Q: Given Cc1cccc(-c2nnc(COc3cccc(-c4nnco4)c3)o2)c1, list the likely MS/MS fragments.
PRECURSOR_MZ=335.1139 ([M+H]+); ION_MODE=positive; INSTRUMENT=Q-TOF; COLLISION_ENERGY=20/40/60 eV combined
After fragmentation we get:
91.055; I=53 <C7H7+>
104.051; I=3
115.055; I=15
117.070; I=35
119.050; I=100
131.061; I=5 <C8H7N2+>
132.069; I=12 <C8H8N2+>
173.071; I=29 <C10H9N2O+>
174.079; I=53 <C10H10N2O+>
200.046; I=3
307.120; I=4 <C17H15N4O2+>
335.114; I=48 <C18H15N4O3+>
CCS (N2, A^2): 178.1
